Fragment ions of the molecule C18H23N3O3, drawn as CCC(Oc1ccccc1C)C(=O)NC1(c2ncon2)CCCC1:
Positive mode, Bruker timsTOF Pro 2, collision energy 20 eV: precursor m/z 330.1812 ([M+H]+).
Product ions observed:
# dominant, over 30%
149.097 [C10H13O+]
# intermediate, 5 to 30%
84.082 [C5H10N+] 121.065 [C8H9O+] 137.071 [C7H9N2O+] 154.098 [C7H12N3O+] 260.165 [C16H22NO2+] 330.182 [C18H24N3O3+]
# minor, up to 5%
109.076 [C6H9N2+]
